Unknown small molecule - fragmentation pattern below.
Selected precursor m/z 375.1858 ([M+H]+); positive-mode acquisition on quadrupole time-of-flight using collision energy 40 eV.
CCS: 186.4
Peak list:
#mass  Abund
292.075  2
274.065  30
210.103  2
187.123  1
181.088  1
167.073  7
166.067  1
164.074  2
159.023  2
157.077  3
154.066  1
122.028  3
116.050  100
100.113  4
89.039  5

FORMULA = C19H26N4O2S
SMILES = CCCN(CCC)S(=O)(=O)c1c(C)nn(Cc2ccccc2C#N)c1C
NAME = 1-[(2-cyanophenyl)methyl]-3,5-dimethyl-N,N-dipropyl-1H-pyrazole-4-sulfonamide
